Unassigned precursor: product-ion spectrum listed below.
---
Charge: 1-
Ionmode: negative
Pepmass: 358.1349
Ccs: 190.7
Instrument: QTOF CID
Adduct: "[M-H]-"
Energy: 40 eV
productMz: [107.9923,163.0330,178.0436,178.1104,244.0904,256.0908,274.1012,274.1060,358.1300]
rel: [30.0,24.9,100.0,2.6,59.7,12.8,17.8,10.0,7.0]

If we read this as [M-H]-, the neutral should be 358.1349 + 1.0073 = 359.1422 Da.
Mass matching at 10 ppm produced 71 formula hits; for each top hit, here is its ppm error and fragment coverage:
C14H22FN5O3S -1.6 ppm, 95%
C17H21N5O2S +1.6 ppm, 100%
C12H16F3N9O -2.3 ppm, 88%
C15H26N3O3PS -3.0 ppm, 95%
C12H22ClN9S +4.0 ppm, 91%
Chosen: C17H21N5O2S. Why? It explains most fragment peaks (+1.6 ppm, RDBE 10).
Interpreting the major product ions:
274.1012 C14H16N3OS-, loss of C3H4N2O
256.0908 C14H14N3S-, loss of C3H6N2O2
244.0904 C13H14N3S-, loss of C4H6N2O2
178.0436 C8H8N3S-, loss of C9H12N2O2
163.0330 C8H7N2S-, loss of C9H13N3O2
Which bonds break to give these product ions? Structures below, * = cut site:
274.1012 *C(Nc1nc(CC)nc2sccc12)C1CCOCC1
178.0436 *Nc1nc(CC)nc2sccc12
163.0330 *c1nc(CC)nc2sccc12
The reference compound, CCc1nc(NC(c2nc(C)no2)C2CCOCC2)c2ccsc2n1, has the formula C17H21N5O2S.
